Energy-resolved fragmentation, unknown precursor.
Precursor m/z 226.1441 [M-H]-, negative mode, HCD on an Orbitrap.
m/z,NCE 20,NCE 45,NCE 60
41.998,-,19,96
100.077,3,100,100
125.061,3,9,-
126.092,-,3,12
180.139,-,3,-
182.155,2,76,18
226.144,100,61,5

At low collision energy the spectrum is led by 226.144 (C12H20NO3-); at high energy, 100.077 (C5H10NO-) takes over.
Deduce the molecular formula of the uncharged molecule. C12H21NO3
SMILES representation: CC(C)(C)C(=O)NC1CCC(C(=O)O)CC1
Annotated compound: 4-(2,2-dimethylpropanamido)cyclohexane-1-carboxylic acid
